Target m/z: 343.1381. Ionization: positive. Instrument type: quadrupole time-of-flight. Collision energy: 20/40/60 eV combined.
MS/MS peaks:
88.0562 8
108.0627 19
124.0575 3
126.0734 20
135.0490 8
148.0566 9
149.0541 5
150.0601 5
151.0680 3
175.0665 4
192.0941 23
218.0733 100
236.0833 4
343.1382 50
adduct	[M+H]+
neutral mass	342.1304
precursor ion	C15H18F3N4O2+
fragments	218.0733 C8H10F2N3O2+, 175.0665 C10H8FN2+, 151.0680 C5H9F2N2O+, 150.0601 C5H8F2N2O+, 126.0734 C4H10F2NO+, 124.0575 C4H8F2NO+, 108.0627 C4H8F2N+, 88.0562 C4H7FN+
formula	C15H17F3N4O2
rdbe	8
groups	alcohol, urea, benzene ring, pyrazole, aryl fluoride
smiles	Cc1cc(NC(=O)N(CCO)CC(F)F)nn1-c1cccc(F)c1
